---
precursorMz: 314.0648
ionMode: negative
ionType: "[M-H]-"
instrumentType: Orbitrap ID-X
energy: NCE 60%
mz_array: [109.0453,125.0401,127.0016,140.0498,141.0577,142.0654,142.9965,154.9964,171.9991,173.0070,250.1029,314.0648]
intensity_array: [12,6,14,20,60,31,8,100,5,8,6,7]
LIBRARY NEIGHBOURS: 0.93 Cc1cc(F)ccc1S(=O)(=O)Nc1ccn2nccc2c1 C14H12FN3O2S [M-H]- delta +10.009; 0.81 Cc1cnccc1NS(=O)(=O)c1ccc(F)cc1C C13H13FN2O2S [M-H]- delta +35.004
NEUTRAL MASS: 315.0729
FORMULA: C17H14FNO2S
FRAGMENTS: 142.0654 C10H8N-; 141.0577 C10H7N-; 140.0498 C10H6N-
GROUPS: aniline nitrogen, sulfonamide, benzene ring, aryl fluoride
SMILES: c1ccc2ccccc2c1NS(=O)(=O)c1ccc(F)cc1C
